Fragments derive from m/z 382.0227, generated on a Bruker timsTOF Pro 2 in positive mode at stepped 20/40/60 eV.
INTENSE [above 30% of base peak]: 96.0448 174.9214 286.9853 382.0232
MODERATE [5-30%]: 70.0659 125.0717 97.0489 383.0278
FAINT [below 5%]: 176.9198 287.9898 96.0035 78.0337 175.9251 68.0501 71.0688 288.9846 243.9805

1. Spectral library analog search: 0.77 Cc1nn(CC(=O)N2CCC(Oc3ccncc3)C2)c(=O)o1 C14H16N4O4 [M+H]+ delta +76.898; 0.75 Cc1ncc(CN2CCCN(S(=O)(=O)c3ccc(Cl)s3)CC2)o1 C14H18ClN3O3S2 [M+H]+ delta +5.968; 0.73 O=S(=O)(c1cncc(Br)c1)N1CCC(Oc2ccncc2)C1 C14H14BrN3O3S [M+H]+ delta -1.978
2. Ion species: [M+H]+
3. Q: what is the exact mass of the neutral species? 381.0147
4. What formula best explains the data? C15H16BrN3O2S
5. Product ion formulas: 286.9853 C10H12BrN2OS+; 174.9214 C5H4BrS+; 125.0717 C6H9N2O+; 96.0448 C5H6NO+; 96.0035 C5H4S+; 70.0659 C4H8N+
6. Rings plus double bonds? 9
7. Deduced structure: O=C(NCc1cc(Br)cs1)N1CCC(Oc2ccncc2)C1
